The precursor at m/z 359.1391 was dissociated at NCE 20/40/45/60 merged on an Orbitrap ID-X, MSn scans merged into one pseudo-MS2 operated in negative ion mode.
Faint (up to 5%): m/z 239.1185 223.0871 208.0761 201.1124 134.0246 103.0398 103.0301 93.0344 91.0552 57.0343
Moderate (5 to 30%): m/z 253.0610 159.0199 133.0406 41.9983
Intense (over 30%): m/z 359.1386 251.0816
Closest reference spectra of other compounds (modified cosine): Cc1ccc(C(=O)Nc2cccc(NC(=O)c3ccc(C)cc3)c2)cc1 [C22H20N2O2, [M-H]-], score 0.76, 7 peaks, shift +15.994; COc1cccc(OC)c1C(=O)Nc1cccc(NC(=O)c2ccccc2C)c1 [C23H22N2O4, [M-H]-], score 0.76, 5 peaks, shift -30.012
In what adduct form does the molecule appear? [M-H]-
Which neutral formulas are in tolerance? C19H24ClF3O (-1.1 ppm), C15H30Cl2O5 (-1.8 ppm), C13H30FN2O2PS2 (-1.8 ppm), C22H20N2O3 (-2.8 ppm); 42 CHNOPSFCl formulas within 5 ppm
Formula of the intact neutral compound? C22H20N2O3
Precursor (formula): C22H19N2O3-
Give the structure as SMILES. Cc1cccc(C(=O)Nc2cccc(NC(=O)c3ccccc3OC)c2)c1
